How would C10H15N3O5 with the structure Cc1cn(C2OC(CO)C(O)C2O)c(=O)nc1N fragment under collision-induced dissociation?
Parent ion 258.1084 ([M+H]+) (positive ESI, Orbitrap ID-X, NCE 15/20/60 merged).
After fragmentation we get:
strong (>30%): 126.066 [C5H8N3O+]
medium (5-30%): 83.060 [C4H7N2+] 109.039 [C5H5N2O+]
weak (<5%): 108.055 [C5H6N3+]
